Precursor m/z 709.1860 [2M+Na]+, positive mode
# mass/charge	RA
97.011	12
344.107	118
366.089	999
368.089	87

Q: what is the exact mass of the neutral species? 343.0991
Based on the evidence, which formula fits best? C17H17N3O3S
Unsaturation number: 11
Which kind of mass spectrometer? Bruker timsTOF Pro 2
CE: 20 eV
Collision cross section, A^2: 258.6
